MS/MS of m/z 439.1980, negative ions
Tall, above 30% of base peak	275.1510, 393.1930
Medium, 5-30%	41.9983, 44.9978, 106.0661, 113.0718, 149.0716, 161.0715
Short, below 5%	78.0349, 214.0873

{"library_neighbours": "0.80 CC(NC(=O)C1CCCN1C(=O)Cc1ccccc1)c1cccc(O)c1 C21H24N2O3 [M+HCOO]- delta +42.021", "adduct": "[M+HCOO]-", "neutral_mass": "394.2005", "formula": "C22H26N4O3", "fragments": "393.1930 C22H25N4O3-; 275.1510 C14H19N4O2-; 161.0715 C9H9N2O-; 149.0716 C8H9N2O-; 113.0718 C5H9N2O-; 106.0661 C7H8N-; 41.9983 CNO-", "groups": "amide; benzene ring; pyridine; pyrrolidine", "smiles": "O=C(CCNC(=O)C1CCCN1C(=O)Cc1ccccc1)NCc1cccnc1", "instrument": "Orbitrap ID-X, MSn scans merged into one pseudo-MS2", "collision_energy": "NCE 15/20/40/60 merged"}
